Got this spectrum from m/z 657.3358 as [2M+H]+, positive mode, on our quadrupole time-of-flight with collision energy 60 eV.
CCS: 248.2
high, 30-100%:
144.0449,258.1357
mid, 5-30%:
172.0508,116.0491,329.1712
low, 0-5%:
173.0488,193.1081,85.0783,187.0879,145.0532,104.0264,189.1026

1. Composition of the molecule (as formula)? C16H20N6O2
2. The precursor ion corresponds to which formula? C32H41N12O4+
3. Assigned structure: CCNC(=O)N1CCN(C(=O)c2ccc(-n3ccnn3)cc2)CC1
